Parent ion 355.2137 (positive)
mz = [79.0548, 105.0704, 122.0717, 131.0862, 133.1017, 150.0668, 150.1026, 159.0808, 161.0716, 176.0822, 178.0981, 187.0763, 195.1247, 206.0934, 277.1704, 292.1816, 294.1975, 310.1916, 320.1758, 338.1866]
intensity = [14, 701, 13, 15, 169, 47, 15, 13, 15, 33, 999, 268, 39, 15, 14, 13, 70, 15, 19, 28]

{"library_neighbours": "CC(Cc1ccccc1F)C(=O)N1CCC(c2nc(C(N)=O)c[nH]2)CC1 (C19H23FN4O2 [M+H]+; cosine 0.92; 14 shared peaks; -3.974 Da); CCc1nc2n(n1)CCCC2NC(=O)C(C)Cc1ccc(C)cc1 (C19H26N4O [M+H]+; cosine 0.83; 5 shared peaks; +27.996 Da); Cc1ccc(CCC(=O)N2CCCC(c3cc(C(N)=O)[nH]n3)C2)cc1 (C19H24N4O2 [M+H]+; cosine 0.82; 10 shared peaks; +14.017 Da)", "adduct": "[M+H]+", "formula": "C20H26N4O2", "fragments": "178.0981 C9H12N3O+; 133.1017 C10H13+; 105.0704 C8H9+", "rdbe": "10", "smiles": "Cc1ccccc1CC(C)C(=O)N1CCC(c2nc(C(N)=O)c[nH]2)CC1", "instrument": "Bruker timsTOF Pro 2", "collision_energy": "40 eV", "ccs": "182.5"}
